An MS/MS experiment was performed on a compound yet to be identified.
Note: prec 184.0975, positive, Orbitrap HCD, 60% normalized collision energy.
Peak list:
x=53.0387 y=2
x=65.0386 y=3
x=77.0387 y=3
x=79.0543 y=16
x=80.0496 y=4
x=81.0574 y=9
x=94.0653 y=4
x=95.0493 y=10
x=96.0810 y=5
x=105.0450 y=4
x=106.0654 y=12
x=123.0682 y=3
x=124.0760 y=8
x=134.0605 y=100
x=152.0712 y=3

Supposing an [M+H]+ ion, M works out to 184.0975 - 1.0073 = 183.0902 Da.
Accurate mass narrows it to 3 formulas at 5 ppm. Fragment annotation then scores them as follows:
C6H14FNO4 -2.5 ppm, 0%
C9H13NO3 +3.7 ppm, 45%
C7H15F2NS +4.9 ppm, 0%
The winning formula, C9H13NO3, shows a +3.7 ppm deviation and RDBE 4.
Peak-by-peak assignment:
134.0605 C8H8NO+, loss of CH6O2
124.0760 C7H10NO+, loss of C2H4O2
106.0654 C7H8N+, loss of C2H6O3
96.0810 C6H10N+, loss of C3H4O3
81.0574 C5H7N+, loss of C4H7O3
NPClassifier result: Alkaloids > Nicotinic acid alkaloids
Top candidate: Ginkgotoxin, C9H13NO3, SMILES COCc1c(CO)cnc(C)c1O
